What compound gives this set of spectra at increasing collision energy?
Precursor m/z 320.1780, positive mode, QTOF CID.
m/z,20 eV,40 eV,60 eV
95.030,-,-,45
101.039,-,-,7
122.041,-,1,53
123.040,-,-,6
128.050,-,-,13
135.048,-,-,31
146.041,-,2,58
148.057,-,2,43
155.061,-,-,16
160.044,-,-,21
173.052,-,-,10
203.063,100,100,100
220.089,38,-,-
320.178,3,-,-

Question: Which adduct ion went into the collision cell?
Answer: [M+H]+
Question: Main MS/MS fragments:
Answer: 220.089 C11H11FN3O+; 203.063 C11H8FN2O+; 173.052 C10H6FN2+; 160.044 C9H5FN2+; 146.041 C9H5FN+; 95.030 C6H4F+
Question: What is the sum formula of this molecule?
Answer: C17H22FN3O2
Question: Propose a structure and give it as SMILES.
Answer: CCCC(C)(CO)NC(=O)c1nn(-c2ccc(F)cc2)cc1C
Question: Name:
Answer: 1-(4-fluorophenyl)-N-(1-hydroxy-2-methylpentan-2-yl)-4-methyl-1H-pyrazole-3-carboxamide
